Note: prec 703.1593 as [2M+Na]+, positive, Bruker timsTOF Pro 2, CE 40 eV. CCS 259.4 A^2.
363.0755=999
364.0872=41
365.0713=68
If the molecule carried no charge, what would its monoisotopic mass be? 340.0857
Q: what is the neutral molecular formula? C16H15F3N2OS
Elemental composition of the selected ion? C32H30F6N4NaO2S2+
